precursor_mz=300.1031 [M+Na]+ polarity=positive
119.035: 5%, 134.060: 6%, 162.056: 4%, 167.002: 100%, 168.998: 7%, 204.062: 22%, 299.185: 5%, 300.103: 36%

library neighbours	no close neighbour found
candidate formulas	C15H19NO2S (+0.8 ppm), C12H20FNO3S (-3.3 ppm), C12H21Cl2N3 (+9.5 ppm); 19 CHNOPSFCl formulas within 10 ppm
formula	C15H19NO2S
precursor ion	C15H19NNaO2S+
smiles	n1oc(C)cc1CS(=O)Cc1ccc(C(C)C)cc1
instrument	Bruker timsTOF Pro 2
collision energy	20/40/60 eV combined
ccs	172.2
